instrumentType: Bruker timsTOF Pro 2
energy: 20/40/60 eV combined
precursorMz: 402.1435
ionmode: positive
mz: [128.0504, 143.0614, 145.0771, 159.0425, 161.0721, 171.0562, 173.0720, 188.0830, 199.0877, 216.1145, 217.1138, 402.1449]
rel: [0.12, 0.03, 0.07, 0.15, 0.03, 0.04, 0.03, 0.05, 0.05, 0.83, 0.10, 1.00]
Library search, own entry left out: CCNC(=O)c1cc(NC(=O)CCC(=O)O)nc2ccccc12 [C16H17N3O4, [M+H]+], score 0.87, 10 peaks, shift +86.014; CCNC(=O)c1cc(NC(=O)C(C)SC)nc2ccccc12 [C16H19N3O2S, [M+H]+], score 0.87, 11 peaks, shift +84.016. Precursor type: [M+H]+. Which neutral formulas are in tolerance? C21H18F3N3O2 (+2.8 ppm), C16H24F4NO4P (-4.2 ppm), C16H19N9O2S (-5.0 ppm), C14H24N7O3PS (-9.2 ppm); 139 CHNOPSFCl formulas within 10 ppm. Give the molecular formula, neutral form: C21H18F3N3O2. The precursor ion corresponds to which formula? C21H19F3N3O2+. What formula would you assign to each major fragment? 159.0425 C8H6F3+. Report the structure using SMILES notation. CCNC(=O)c1cc(NC(=O)Cc2ccc(C(F)(F)F)cc2)nc2ccccc12.
